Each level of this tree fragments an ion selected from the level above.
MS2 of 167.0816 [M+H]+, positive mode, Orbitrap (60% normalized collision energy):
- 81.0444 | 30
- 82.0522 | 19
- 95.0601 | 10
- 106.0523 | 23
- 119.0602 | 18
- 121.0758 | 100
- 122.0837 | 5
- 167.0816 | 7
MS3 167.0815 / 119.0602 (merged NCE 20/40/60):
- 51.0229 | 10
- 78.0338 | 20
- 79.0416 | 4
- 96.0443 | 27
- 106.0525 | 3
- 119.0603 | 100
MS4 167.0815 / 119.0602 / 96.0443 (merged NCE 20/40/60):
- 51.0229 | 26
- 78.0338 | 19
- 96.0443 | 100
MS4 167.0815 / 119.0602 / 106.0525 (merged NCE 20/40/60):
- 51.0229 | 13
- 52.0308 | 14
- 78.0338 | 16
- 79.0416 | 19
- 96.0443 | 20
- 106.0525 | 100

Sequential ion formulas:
C8H11N2O2+, minus CH4O2 gives C7H7N2+, minus CH gives C6H6N2+
Q: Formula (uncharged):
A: C8H10N2O2
Q: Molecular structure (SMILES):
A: C(=O)(O)C1CCn2ccnc2C1
